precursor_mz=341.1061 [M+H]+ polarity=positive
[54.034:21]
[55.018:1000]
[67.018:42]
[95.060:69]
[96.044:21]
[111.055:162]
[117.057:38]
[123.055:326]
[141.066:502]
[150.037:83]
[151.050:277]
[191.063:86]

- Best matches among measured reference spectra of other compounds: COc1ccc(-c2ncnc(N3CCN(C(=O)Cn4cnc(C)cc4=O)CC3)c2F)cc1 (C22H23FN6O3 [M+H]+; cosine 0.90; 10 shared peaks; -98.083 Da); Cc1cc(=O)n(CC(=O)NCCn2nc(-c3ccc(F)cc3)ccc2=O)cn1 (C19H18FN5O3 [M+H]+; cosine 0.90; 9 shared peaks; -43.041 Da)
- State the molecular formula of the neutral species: C17H16N4O2S
- Please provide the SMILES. Cc1cc(=O)n(CC(=O)Nc2ccccc2-c2csc(C)n2)cn1
- Which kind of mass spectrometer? Orbitrap ID-X
- CE: NCE 60
